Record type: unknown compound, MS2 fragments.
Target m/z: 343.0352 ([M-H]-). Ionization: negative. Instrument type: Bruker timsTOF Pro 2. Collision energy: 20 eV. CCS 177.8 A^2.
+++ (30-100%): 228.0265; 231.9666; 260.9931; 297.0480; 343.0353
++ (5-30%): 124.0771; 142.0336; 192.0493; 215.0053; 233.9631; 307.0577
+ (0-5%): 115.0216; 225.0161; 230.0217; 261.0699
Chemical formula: C14H17ClN2O2S2. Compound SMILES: O=C(NCc1ccc(Cl)s1)C1CSCN1C(=O)C1CCC1.
